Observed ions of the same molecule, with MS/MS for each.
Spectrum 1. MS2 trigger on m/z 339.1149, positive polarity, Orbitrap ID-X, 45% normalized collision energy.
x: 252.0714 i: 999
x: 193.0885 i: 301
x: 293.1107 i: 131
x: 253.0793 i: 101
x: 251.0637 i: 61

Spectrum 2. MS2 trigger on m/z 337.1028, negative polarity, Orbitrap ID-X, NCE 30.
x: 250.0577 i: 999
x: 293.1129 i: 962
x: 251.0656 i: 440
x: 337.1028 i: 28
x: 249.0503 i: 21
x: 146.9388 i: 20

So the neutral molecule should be 338.1076 from 339.1149 as [M+H]+, 338.1101 from 337.1028 as [M-H]-.
Candidate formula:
C19H18N2O2S
Assigned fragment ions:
from the [M-H]- precursor, 293.1129 C18H17N2S-; 251.0656 C15H11N2S-; 250.0577 C15H10N2S-
What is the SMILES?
CCC(Sc1nc(-c2ccccc2)c(-c2ccccc2)[nH]1)C(=O)O
